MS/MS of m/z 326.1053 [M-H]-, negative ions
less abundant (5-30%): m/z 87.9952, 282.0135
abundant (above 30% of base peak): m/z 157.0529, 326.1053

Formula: C18H18ClN3O
Precursor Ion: C18H17ClN3O-
Rdbe: 11
Groups: amide, benzene ring, pyrazole, aryl chloride
Smiles: c12ccccc1ccc(NC(=O)c1c(Cl)c(CCC)nn1C)c2
Instrument: Orbitrap ID-X
Collision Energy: NCE 20
